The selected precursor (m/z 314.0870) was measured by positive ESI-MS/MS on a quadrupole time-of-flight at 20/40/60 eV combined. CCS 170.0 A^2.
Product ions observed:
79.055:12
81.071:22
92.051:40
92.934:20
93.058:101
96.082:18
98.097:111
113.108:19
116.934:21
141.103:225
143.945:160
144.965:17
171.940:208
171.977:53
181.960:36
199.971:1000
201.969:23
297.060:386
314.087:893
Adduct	[M+H]+
Formula	C13H20BrN3O
Groups	amide, primary amine, piperidine, aryl bromide
Smiles	CCn1cc(Br)cc1C(=O)N1CCCCC1CN
